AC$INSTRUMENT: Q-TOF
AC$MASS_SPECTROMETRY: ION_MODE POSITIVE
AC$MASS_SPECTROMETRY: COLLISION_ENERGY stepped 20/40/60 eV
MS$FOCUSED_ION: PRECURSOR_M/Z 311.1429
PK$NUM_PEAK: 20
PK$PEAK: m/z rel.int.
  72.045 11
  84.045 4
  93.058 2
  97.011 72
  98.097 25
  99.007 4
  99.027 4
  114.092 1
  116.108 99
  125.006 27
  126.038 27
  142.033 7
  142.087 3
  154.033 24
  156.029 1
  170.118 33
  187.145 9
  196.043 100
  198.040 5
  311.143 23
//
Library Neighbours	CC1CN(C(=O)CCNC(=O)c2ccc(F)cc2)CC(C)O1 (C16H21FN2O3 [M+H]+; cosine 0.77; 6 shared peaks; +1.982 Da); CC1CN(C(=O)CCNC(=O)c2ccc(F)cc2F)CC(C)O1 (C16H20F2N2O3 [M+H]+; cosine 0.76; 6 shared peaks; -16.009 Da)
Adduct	[M+H]+
Formula	C15H22N2O3S
Smiles	CC1CN(C(=O)CCNC(=O)Cc2cccs2)CC(C)O1
Name	N-[3-(2,6-dimethylmorpholin-4-yl)-3-oxopropyl]-2-(thiophen-2-yl)acetamide
